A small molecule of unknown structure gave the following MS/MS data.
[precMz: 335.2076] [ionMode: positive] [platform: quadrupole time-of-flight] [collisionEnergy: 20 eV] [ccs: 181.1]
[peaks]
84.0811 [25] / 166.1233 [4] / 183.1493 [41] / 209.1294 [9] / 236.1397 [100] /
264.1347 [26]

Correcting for [M+H]+, the parent compound comes out at 335.2076 - 1.0073 = 334.2003 Da.
Even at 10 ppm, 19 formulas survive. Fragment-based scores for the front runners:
C17H26N4O3 -0.5 ppm, 100%
C12H27ClN8O +2.1 ppm, 100%
C13H22N10O +7.5 ppm, 100%
Both C17H26N4O3 and C13H22N10O annotate the same product ions, yet the formula is C17H26N4O3 (-0.5 ppm, RDBE 7).
My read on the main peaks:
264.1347 C13H18N3O3+, loss of C4H9N
236.1397 C12H18N3O2+, loss of C5H9NO
209.1294 C11H17N2O2+, loss of C6H10N2O
183.1493 C10H19N2O+, loss of C7H8N2O2
166.1233 C10H16NO+, loss of C7H11N3O2
84.0811 C5H10N+, loss of C12H17N3O3
Observed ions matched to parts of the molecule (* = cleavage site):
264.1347 *C(=O)C1(NC(=O)Nc2c(C)noc2CC)CCCC1
236.1397 *C1(NC(=O)Nc2c(C)noc2CC)CCCC1
209.1294 *C(=O)NC1(C(=O)NCC2CC2)CCCC1
183.1493 *NC1(C(=O)NCC2CC2)CCCC1
Pretty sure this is CCc1onc(C)c1NC(=O)NC1(C(=O)NCC2CC2)CCCC1 - formula checks out as C17H26N4O3.
